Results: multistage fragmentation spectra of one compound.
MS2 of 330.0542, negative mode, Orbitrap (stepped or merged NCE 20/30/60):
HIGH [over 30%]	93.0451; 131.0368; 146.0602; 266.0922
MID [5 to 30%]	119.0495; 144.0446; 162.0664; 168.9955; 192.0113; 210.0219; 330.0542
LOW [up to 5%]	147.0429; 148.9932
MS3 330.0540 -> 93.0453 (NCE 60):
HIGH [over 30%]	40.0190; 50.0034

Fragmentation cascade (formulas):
C15H12N3O4S- -(C10H7NO4S)-> C5H5N2-
1. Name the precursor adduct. [M-H]-
2. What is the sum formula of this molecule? C15H13N3O4S
3. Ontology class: Benzothiazines
4. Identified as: piroxicam
5. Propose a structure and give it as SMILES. CN1C(C(=O)Nc2ccccn2)=C(O)c2ccccc2S1(=O)=O
